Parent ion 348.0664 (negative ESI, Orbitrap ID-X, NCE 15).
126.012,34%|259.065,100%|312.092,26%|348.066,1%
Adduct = [M+Cl]-
Neutral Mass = 313.0982
Formula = C17H16ClN3O
Groups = nitrile; urea; benzene ring; aryl chloride
Smiles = N#CCCN(Cc1ccccc1)C(=O)Nc1ccc(Cl)cc1
Name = 1-benzyl-3-(4-chlorophenyl)-1-(2-cyanoethyl)urea
